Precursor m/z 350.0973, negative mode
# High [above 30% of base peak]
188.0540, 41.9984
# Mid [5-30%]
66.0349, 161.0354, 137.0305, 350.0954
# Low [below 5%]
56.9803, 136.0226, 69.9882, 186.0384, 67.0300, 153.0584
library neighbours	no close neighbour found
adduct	[M-H]-
neutral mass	351.1041
candidate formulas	C14H20F2NO5P (-0.4 ppm), C19H17N3O2S (+1.2 ppm), C11H21N5O4S2 (+3.1 ppm), C17H22NO3PS (-3.5 ppm), C13H20Cl2FN5O (+4.8 ppm); 48 CHNOPSFCl formulas within 5 ppm
formula	C19H17N3O2S
fragments	188.0540 C11H10NS-, 161.0354 C8H5N2O2-, 137.0305 C7H7NS-, 66.0349 C4H4N-, 41.9984 CNO-
groups	amide, benzene ring, thiophene
smiles	NC(=O)c1cccc(NC(=O)c2c(-n3cccc3)sc3c2CCC3)c1
instrument	Orbitrap ID-X, MSn scans merged into one pseudo-MS2
collision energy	NCE 20/30/40/60 merged
